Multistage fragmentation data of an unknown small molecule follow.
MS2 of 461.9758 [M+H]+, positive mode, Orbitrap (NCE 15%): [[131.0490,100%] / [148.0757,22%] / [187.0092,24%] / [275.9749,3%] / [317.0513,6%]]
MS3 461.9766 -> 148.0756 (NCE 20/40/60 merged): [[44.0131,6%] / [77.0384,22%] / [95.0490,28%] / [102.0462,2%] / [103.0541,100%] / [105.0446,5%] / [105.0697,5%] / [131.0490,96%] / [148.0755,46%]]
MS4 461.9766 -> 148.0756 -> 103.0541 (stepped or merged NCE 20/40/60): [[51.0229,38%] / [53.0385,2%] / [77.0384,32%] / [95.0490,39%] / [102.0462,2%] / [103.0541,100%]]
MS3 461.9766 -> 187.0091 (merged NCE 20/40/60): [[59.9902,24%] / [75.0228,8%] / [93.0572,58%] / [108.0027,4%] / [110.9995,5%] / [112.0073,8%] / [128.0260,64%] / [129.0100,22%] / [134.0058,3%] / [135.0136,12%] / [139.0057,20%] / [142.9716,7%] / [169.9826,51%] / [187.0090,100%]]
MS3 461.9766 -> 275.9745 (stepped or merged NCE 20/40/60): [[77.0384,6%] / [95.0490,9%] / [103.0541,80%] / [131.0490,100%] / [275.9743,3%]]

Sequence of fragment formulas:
C18H16Cl4N3OS+ -(C9H6Cl4N2S)-> C9H10NO+ -(CH3NO)-> C8H7+
C18H16Cl4N3OS+ -(C11H8Cl3NO)-> C7H8ClN2S+
C18H16Cl4N3OS+ -(C7H7ClN2S)-> C11H9Cl3NO+
- What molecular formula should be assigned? C18H15Cl4N3OS
- Connectivity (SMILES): c1cccc(C=CC(=O)NC(NC(=S)Nc2ccc(Cl)cc2)C(Cl)(Cl)Cl)c1
